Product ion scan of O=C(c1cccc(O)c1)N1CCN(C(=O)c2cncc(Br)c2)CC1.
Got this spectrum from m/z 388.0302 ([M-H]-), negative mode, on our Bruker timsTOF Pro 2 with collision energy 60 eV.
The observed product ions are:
[78.9193, 100] <Br->;[93.0361, 10] <C6H5O->;[133.0378, 7];[135.0433, 6] <C8H7O2->
